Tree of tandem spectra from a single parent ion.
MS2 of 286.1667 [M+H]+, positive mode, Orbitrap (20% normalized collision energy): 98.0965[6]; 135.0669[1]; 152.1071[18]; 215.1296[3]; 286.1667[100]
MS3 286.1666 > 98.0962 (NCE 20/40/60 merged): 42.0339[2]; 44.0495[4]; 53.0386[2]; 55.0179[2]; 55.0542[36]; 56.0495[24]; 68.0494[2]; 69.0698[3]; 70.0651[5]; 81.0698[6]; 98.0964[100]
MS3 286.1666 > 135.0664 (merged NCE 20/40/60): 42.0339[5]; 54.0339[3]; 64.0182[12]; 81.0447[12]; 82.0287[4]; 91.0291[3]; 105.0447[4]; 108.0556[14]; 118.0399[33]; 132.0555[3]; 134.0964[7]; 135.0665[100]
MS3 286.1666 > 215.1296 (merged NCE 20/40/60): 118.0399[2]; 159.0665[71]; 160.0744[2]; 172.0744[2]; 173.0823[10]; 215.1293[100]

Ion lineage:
C15H20N5O+ -(C9H8N4O)-> C6H12N+
C15H20N5O+ -(C9H13NO)-> C6H7N4+
C15H20N5O+ -(C3H5NO)-> C12H15N4+
{"formula": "C15H19N5O", "smiles": "C(=O)(C=C)N1CC(Nc2ncnc3[nH]ccc23)CCC1C"}
